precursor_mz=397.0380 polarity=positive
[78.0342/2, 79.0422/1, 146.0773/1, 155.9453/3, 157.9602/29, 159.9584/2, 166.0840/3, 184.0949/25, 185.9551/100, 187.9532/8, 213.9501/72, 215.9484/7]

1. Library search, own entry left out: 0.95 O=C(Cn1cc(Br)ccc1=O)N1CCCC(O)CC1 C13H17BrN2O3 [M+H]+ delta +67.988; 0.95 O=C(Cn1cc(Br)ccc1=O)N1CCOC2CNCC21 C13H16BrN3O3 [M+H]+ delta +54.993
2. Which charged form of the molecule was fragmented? [M+H]+
3. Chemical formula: C14H16BrF3N2O3
4. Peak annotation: 213.9501 C7H5BrNO2+; 185.9551 C6H5BrNO+; 184.0949 C7H13F3NO+; 157.9602 C5H5BrN+
5. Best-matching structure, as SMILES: O=C(Cn1cc(Br)ccc1=O)N1CCCC(O)(C(F)(F)F)CC1
6. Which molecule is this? 5-bromo-1-{2-[4-hydroxy-4-(trifluoromethyl)azepan-1-yl]-2-oxoethyl}-1,2-dihydropyridin-2-one
7. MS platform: Bruker timsTOF Pro 2
8. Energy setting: 40 eV
9. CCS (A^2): 172.3
